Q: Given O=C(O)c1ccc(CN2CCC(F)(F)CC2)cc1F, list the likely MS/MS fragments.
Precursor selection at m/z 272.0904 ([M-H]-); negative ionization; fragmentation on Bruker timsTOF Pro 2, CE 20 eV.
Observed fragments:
228.100 -- 100.0 C12H13F3N-
208.098 -- 9.3
141.072 -- 6.4
168.081 -- 4.1 C12H10N-
